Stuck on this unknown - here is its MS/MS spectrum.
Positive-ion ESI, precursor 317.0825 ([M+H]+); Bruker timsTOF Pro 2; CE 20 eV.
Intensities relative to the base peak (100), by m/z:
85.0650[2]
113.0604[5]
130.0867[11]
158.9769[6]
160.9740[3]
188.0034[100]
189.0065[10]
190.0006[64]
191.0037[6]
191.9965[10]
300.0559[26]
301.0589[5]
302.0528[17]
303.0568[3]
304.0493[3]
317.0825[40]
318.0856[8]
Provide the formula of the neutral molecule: C14H18Cl2N2O2. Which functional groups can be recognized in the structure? amide, secondary amine, benzene ring, aryl chloride. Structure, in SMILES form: NC(=O)C1(CNCc2cc(Cl)cc(Cl)c2)CCOCC1. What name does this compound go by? 4-({[(3,5-dichlorophenyl)methyl]amino}methyl)oxane-4-carboxamide.
